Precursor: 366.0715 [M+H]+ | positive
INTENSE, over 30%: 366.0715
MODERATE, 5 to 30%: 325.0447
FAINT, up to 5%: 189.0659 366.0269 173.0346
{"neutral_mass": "365.0634", "formula": "C19H12FN3O2S", "fragments": "325.0447 C17H10FN2O2S+", "smiles": "CC1=NN=C(c2cc3c(F)cccc3s2)c2cc3oc(=O)[nH]c3cc2C1", "name": "Afizagabar", "instrument": "Orbitrap ID-X", "collision_energy": "NCE 20%"}
